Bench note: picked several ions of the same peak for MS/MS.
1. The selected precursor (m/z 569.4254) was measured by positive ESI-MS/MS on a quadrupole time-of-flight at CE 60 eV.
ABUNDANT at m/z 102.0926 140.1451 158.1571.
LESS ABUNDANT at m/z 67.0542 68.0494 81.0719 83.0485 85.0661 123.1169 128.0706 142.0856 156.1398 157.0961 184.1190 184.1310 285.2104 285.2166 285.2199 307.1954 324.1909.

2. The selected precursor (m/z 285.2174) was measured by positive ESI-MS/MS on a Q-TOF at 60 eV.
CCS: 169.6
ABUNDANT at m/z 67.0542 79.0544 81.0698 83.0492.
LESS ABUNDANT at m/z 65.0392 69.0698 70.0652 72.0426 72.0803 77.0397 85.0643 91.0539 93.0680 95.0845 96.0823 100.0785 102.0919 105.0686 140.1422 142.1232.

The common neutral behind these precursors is 284.2091 from 569.4254 as [2M+H]+, 284.2101 from 285.2174 as [M+H]+.
What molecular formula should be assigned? C15H28N2O3
What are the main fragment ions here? from the [M+H]+ precursor, 83.0492 C5H7O+, 81.0698 C6H9+, 79.0544 C6H7+, 69.0698 C5H9+, 67.0542 C5H7+
What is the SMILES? C1OCCC1CNC(=O)NCC1CCOC1C(C)(C)C
Common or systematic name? 3-{[(2S,3R)-2-tert-butyloxolan-3-yl]methyl}-1-[(oxolan-3-yl)methyl]urea
